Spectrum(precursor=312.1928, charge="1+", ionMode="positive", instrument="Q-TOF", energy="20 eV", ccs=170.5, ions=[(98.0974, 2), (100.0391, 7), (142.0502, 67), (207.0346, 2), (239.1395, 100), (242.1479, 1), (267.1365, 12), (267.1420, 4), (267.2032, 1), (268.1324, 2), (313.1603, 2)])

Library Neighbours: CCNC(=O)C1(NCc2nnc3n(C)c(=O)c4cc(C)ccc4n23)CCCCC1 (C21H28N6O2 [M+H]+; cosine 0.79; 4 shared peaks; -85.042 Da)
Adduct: [M+H]+
Candidate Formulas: C15H31ClFNS (+1.8 ppm), C15H25N3O4 (+3.3 ppm), C13H27F2N3OS (+4.0 ppm), C16H26FN3S (+7.6 ppm); 20 CHNOPSFCl formulas within 10 ppm
Formula: C15H25N3O4
Neutral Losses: C2H7N (dimethylamine or ethylamine) to 267.1365
Rdbe: 5
Smiles: CCNC(=O)C1(NC(=O)CCN2CCOC2=O)CCCCC1
